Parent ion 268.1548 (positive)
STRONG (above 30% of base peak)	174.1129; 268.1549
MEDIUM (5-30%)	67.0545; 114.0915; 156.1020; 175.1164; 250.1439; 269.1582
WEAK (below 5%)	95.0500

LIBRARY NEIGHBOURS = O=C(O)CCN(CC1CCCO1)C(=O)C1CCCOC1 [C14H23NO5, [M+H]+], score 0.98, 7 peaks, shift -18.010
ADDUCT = [M+H]+
NEUTRAL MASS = 267.1471
FORMULA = C14H21NO4
SMILES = O=C(O)CCN(CC1CCCO1)C(=O)C1CC=CC1
NAME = 3-[1-(cyclopent-3-en-1-yl)-N-[(oxolan-2-yl)methyl]formamido]propanoic acid
INSTRUMENT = Bruker timsTOF Pro 2
COLLISION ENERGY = 20 eV
CCS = 159.5
